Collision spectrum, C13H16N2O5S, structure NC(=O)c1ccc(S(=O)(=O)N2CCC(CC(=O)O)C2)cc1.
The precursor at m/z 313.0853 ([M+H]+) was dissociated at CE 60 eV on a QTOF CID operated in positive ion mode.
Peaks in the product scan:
68.050 (0.04) "C4H6N+",
69.059 (0.05) "C4H7N+",
74.015 (0.09) "C6H2+",
75.024 (0.54) "C6H3+",
82.066 (0.04) "C5H8N+",
92.050 (0.09) "C6H6N+",
103.018 (1.00) "C7H3O+",
120.045 (0.04) "C7H6NO+"
